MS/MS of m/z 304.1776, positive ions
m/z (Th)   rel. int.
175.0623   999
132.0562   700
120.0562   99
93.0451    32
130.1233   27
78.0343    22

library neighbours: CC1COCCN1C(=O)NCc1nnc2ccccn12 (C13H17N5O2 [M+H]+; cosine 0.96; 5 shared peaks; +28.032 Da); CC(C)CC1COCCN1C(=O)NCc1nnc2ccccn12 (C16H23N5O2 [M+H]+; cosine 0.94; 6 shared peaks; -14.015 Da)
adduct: [M+H]+
formula: C15H21N5O2
fragments: 175.0623 C8H7N4O+; 132.0562 C7H6N3+; 120.0562 C6H6N3+
smiles: CCC1(C)CN(C(=O)NCc2nnc3ccccn23)CCO1
instrument: Bruker timsTOF Pro 2
collision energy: 40 eV
ccs: 175.3
